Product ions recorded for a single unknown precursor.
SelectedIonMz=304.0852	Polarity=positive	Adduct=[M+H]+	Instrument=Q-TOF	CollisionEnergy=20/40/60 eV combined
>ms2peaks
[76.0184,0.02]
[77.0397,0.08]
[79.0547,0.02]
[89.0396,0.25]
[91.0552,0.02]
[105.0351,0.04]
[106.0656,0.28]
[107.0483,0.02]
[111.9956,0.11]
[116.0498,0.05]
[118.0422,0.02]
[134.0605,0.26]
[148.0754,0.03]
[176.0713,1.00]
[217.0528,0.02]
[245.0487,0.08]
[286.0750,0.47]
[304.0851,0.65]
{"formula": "C15H14ClN3O2", "name": "N-(5-chloropyridin-2-yl)-4-(acetamidomethyl)benzamide", "smiles": "CC(=O)NCc1ccc(C(=O)Nc2ccc(Cl)cn2)cc1"}
